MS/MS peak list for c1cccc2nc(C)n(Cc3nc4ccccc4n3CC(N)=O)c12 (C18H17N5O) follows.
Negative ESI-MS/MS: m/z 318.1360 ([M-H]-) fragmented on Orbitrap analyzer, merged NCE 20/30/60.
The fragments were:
318.136:205[C18H16N5O-] 275.130:103[C17H15N4-] 131.061:189[C8H7N2-] 130.054:36[C8H6N2-] 102.035:29[C7H4N-] 41.998:999[CNO-]
